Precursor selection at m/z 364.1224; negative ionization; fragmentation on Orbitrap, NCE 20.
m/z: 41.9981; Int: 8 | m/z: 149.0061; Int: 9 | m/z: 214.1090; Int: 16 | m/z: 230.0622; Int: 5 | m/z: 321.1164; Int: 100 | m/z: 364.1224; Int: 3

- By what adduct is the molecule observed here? [M-H]-
- Which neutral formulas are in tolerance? C14H19F4N5S (-0.1 ppm), C12H21F5N3O2P (+1.4 ppm), C19H19N5OS (-3.7 ppm), C13H18F3N5O4 (-3.9 ppm); 44 CHNOPSFCl formulas within 5 ppm
- Determine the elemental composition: C19H19N5OS
- Precursor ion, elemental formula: C19H18N5OS-
- Assign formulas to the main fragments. 321.1164 C18H17N4S-, 149.0061 C8H5OS-, 41.9981 CNO-
- Which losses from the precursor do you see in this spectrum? CHNO (isocyanic acid) to 321.1164
- Structural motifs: amide; nitrile; thioether; benzene ring; pyridine
- Any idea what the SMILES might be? c1cccc(C(Sc2nc(N(C)C)c(C#N)c(CC)c2C#N)C(N)=O)c1
